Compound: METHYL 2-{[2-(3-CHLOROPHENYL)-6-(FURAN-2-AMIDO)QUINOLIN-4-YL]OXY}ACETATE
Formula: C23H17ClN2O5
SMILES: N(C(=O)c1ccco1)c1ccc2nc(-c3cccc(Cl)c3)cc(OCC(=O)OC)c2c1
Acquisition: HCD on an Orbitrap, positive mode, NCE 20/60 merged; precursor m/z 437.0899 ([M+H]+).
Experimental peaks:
95.012 (38), 243.044 (4), 271.039 (14), 297.042 (5), 307.063 (10), 308.071 (4), 310.050 (9), 321.042 (21), 335.058 (10), 363.052 (3), 437.089 (100)
